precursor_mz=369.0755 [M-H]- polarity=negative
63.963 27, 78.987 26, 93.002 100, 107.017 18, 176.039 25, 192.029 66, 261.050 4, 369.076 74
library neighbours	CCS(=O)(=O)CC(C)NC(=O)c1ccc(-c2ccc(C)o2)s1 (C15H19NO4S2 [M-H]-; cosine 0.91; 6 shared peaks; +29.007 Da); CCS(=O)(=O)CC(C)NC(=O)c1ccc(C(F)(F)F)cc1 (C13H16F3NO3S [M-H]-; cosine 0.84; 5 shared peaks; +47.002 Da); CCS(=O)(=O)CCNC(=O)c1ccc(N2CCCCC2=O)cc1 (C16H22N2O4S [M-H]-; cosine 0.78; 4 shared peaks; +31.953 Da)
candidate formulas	C16H19FN2O3S2 (+1.8 ppm), C11H20ClFN6OS2 (+4.1 ppm), C10H20FN6O2PS2 (+4.6 ppm), C13H20ClF5O2S (+9.5 ppm); 161 CHNOPSFCl formulas within 10 ppm
formula	C16H19FN2O3S2
fragments	192.029 C10H7FNS-, 93.002 C2H5O2S-, 63.963 O2S-
rdbe	8
smiles	CCS(=O)(=O)CC(C)NC(=O)c1cnc(Cc2ccc(F)cc2)s1
instrument	Bruker timsTOF Pro 2
collision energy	stepped 20/40/60 eV
ccs	190.0
